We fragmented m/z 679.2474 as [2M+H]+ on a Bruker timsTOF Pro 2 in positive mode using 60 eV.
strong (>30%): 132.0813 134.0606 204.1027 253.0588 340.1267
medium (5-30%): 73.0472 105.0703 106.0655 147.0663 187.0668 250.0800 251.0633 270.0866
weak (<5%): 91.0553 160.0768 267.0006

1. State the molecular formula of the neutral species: C16H16F3N3O2
2. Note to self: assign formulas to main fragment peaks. 253.0588 C12H8F3N2O+; 134.0606 C8H8NO+; 132.0813 C9H10N+
3. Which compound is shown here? N-[(1r,3r)-3-hydroxycyclobutyl]-4-{[3-(trifluoromethyl)-1H-pyrazol-1-yl]methyl}benzamide
4. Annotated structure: O=C(NC1CC(O)C1)c1ccc(Cn2ccc(C(F)(F)F)n2)cc1
